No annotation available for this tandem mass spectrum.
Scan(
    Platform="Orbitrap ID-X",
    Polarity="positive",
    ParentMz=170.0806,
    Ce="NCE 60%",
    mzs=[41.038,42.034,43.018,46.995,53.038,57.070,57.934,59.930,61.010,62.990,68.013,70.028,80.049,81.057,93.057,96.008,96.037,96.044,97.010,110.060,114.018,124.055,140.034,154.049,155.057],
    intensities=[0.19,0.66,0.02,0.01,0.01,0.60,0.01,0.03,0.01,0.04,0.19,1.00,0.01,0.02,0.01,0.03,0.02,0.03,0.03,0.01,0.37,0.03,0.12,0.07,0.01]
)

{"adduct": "[M+H]+", "formula": "C8H11NO3", "smiles": "CC(C)(C)c1ncc(C(=O)O)o1"}
